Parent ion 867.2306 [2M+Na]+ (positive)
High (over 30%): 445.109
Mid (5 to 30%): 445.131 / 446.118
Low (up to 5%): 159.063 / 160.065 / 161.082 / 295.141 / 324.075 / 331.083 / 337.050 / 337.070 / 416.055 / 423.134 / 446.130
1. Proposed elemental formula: C22H19FN4O2S
2. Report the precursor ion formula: C44H38F2N8NaO4S2+
3. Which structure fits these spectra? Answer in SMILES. c1cccc(OCc2c(C(=O)N3CCn4c(C)nnc4C3)sc3cccc(F)c23)c1
4. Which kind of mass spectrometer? Bruker timsTOF Pro 2
5. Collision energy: 20/40/60 eV combined
